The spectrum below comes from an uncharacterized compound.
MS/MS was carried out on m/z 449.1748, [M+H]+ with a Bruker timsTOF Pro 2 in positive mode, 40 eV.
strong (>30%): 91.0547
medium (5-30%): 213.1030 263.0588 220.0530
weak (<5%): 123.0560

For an [M+H]+ ion, the uncharged species has mass 449.1748 - 1.0073 = 448.1675 Da.
231 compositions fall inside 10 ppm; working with C25H25ClN4O2 (+2.1 ppm; RDBE 15).
Candidate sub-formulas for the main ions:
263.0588 C13H12ClN2O2+, loss of C12H14N2
220.0530 C12H11ClNO+, loss of C13H15N3O
213.1030 C13H13N2O+, loss of C12H13ClN2O
123.0560 C6H7N2O+, loss of C19H19ClN2O
91.0547 C7H7+, loss of C18H19ClN4O2; benzyl/tropylium
Fragments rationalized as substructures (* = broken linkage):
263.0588 *C(=O)N1CCC(c2nc3cc(Cl)ccc3o2)CC1
220.0530 *CCC(CC*)c1nc2cc(Cl)ccc2o1
213.1030 *C(=O)c1c(C)nn(Cc2ccccc2)c1C
123.0560 *C(=O)c1c(C)nn(*)c1C
Candidate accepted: Cc1nn(Cc2ccccc2)c(C)c1C(=O)N1CCC(c2nc3cc(Cl)ccc3o2)CC1, C25H25ClN4O2.
